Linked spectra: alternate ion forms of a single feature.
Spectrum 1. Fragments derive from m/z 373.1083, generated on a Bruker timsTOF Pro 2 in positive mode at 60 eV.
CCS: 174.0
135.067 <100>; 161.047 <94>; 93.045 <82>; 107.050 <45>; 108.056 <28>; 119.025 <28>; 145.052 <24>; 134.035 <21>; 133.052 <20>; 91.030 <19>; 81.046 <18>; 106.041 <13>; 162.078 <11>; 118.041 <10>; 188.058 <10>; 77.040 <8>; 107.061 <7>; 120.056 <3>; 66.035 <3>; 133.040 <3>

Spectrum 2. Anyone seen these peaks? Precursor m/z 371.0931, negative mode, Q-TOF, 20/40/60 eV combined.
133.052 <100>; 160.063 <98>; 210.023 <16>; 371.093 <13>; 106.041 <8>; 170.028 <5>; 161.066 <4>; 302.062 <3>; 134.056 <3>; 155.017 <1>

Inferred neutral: 372.1010 from 373.1083 as [M+H]+; 372.1004 from 371.0931 as [M-H]-
FORMULA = C16H16N6O3S
FRAGMENTS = from the [M-H]- precursor, 302.062 C14H12N3O3S-; 210.023 C9H8NO3S-; 170.028 C7H8NO2S-; 160.063 C7H6N5-; 106.041 C5H4N3-
SMILES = c1ncn(-c2ncccc2NC(=O)NCc2ccc(S(C)(=O)=O)cc2)n1
